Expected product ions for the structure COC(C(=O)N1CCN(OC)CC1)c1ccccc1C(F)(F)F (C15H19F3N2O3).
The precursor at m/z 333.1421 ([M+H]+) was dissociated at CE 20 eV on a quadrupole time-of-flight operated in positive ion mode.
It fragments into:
115.087 3 C5H11N2O+
189.053 10 C9H8F3O+
270.097 2 C13H14F2NO3+
273.122 100 C13H16F3N2O+
301.117 13 C14H16F3N2O2+
333.142 12 C15H20F3N2O3+
CCS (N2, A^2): 164.6
